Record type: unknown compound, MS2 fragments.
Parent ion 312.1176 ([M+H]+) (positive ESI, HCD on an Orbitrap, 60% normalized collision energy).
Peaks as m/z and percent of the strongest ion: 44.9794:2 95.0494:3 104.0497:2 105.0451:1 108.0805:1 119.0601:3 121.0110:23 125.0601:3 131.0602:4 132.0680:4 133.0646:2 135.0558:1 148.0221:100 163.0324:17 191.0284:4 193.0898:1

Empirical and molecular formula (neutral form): C17H17N3OS. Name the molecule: 3-(3-methoxyphenyl)-5-phenyl-4,5-dihydro-1H-pyrazole-1-carbothioamide. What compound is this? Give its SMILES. COc1cccc(C2=NN(C(N)=S)C(c3ccccc3)C2)c1.
